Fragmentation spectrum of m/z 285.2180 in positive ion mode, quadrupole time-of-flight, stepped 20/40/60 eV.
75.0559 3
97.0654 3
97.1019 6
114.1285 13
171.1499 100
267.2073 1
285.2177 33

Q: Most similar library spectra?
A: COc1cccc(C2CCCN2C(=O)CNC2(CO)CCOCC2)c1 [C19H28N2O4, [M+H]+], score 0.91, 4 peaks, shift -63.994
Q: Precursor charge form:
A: [M+H]+
Q: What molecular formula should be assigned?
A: C15H28N2O3
Q: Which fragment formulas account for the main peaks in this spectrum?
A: 171.1499 C9H19N2O+; 114.1285 C7H16N+; 97.1019 C7H13+; 97.0654 C6H9O+
Q: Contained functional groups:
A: amide; alcohol; secondary amine
Q: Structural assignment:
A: CC1CCC(NC(=O)CNC2(CO)CCOCC2)CC1
Q: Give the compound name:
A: 2-{[4-(hydroxymethyl)oxan-4-yl]amino}-N-(4-methylcyclohexyl)acetamide
